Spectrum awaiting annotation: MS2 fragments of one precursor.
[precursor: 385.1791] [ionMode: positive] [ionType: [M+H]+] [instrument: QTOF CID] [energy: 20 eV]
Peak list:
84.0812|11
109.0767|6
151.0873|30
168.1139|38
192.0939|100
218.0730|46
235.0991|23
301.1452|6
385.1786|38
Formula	C19H21FN6O2
Smiles	Cc1nc(C2(NC(=O)Nc3cc(C)n(-c4cccc(F)c4)n3)CCCC2)no1
